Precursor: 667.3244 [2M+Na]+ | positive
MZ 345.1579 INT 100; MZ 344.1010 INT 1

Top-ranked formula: C20H22N2O2. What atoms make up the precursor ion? C40H44N4NaO4+. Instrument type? Bruker timsTOF Pro 2. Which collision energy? 20/40/60 eV combined. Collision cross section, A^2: 248.0.
